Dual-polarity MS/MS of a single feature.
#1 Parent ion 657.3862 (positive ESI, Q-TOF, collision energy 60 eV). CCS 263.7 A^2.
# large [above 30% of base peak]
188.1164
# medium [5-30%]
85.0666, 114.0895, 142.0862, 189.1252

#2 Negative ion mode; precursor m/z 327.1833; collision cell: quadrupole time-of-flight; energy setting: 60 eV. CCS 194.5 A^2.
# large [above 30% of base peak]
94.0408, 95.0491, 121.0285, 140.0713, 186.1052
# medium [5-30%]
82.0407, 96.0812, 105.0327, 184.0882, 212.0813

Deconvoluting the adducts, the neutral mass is 328.1895 from 657.3862 as [2M+H]+, 328.1906 from 327.1833 as [M-H]-.
formula	C18H24N4O2
fragments	from the [M-H]- precursor, 186.1052 C11H12N3-, 140.0713 C7H10NO2-, 95.0491 C6H7O-, 94.0408 C4H4N3-, 82.0407 C3H4N3-
smiles	CC(C)(C)C(=O)NCC(=O)Nc1cc(CCc2ccccc2)n[nH]1
